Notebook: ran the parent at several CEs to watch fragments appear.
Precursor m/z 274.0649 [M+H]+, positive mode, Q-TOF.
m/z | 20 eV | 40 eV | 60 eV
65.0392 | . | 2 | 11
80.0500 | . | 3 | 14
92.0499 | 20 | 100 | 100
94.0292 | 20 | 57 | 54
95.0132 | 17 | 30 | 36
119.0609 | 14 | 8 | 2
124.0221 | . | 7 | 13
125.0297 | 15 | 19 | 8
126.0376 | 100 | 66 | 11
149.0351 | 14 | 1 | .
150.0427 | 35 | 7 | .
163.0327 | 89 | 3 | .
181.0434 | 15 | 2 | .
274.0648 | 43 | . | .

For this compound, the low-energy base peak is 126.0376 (C6H8NS+) and the high-energy base peak is 92.0499 (C6H6N+).
fragments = 150.0427 C7H6N2O2+, 149.0351 C7H5N2O2+, 126.0376 C6H8NS+, 125.0297 C6H7NS+, 124.0221 C6H6NS+, 92.0499 C6H6N+, 80.0500 C5H6N+
formula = C13H11N3O2S
smiles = Cc1cccnc1SCc1noc(-c2ccco2)n1
